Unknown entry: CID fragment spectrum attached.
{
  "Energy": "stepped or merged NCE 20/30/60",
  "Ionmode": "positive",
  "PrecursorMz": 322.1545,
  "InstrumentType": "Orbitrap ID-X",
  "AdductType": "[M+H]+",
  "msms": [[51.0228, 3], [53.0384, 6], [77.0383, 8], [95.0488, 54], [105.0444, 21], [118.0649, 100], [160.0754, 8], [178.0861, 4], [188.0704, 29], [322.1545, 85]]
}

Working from [M+H]+: M = 322.1545 - 1.0073 = 321.1472 Da.
Filtering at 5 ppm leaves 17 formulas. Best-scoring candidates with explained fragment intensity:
C9H17F2N9O2 -0.3 ppm, 100%
C19H19N3O2 -1.6 ppm, 100%
C10H21FN7O2P -1.9 ppm, 97%
Rather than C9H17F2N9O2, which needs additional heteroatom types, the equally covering C19H19N3O2 is selected (-1.6 ppm, RDBE 12).
Annotated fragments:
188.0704 C11H10NO2+, loss of C8H10N2
160.0754 C10H10NO+, loss of C9H10N2O
118.0649 C8H8N+, loss of C11H12N2O2
105.0444 C6H5N2+, loss of C13H15NO2
77.0383 C6H5+, loss of C13H15N3O2; phenyl
53.0384 C4H5+, loss of C15H15N3O2
Fragmentation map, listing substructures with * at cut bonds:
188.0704 *C(=O)c1cccc(N2CCCC2=O)c1
160.0754 *c1cccc(N2CCCC2=O)c1
118.0649 *N=C(C)c1ccccc1
77.0383 *c1ccccc1
Match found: C19H19N3O2 / CC(=NNC(=O)c1cccc(N2CCCC2=O)c1)c1ccccc1
